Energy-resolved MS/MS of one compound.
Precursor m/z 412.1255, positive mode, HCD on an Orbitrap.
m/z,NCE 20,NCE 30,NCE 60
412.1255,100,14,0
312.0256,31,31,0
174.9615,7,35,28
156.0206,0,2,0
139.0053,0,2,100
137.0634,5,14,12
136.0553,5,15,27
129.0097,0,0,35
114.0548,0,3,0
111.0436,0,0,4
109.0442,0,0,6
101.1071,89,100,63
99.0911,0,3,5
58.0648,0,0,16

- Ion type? [M+H]+
- Which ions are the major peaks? 312.0256 C14H12ClFNO2S+, 174.9615 C6H4ClO2S+, 136.0553 C8H7FN+, 101.1071 C5H13N2+, 58.0648 C3H8N+
- Neutral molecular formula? C19H23ClFN3O2S
- Which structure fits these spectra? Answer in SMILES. CN1CCN(C(CNS(=O)(=O)c2ccc(Cl)cc2)c2ccc(F)cc2)CC1
